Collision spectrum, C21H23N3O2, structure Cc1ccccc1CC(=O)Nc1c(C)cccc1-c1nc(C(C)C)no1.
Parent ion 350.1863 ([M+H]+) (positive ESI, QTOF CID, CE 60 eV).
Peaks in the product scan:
105.070 (100) C8H9+
77.039 (22) C6H5+
106.068 (22)
79.054 (21) C6H7+
134.060 (17) C8H8NO+
103.054 (12) C8H7+
121.076 (8)
133.076 (6) C8H9N2+
94.066 (4)
132.045 (3) C8H6NO+
149.071 (3)
CCS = 180.8
